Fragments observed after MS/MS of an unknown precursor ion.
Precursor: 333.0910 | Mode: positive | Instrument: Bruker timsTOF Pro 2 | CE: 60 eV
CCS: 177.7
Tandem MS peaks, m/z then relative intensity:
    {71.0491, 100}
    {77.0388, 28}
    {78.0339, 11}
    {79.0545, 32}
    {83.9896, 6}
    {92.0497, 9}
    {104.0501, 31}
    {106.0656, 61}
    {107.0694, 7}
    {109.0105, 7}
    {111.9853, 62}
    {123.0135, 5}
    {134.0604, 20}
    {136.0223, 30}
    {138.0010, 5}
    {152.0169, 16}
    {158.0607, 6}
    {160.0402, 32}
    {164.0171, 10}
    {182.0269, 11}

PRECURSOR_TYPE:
[M+H]+
What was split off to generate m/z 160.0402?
C7H11NO2S
Formula:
C16H16N2O4S
rdbe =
10
Propose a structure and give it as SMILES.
c1(C2CCCO2)nc(C(=O)Nc2ccc(C)cc2C(=O)O)cs1
